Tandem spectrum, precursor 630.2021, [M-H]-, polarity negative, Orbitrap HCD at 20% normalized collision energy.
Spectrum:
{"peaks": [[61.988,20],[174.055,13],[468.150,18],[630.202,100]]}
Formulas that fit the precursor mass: C22H42N5O10PS2 (-2.7 ppm), C27H37NO16 (-2.9 ppm), C30H40Cl2FNO8 (-3.4 ppm), C36H36F2NO3PS (-4.4 ppm); 398 CHNOPSFCl formulas within 5 ppm. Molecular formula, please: C27H37NO16. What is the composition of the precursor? C27H36NO16-. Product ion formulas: 468.150 C21H26NO11-. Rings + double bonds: 10. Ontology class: Indolyl carboxylic acids and derivatives. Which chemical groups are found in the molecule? carboxylic acid; alcohol; glycoside; benzene ring; indole. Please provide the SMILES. O=C(O)Cc1cn(C2OCC(OC3OC(CO)C(O)C(O)C3O)C(O)C2OC2OC(CO)C(O)C(O)C2O)c2ccccc12.
